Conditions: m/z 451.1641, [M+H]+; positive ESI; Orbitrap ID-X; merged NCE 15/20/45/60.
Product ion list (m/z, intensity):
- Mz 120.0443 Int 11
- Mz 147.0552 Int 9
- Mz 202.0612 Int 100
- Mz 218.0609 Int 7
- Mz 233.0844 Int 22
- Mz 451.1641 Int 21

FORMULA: C23H23ClN6O2
SMILES: COc1ccc(-n2nccn2)c(C(=O)N2CCCC2(C)c2nc3c(C)c(Cl)ccc3[nH]2)c1
NAME: Nemorexant
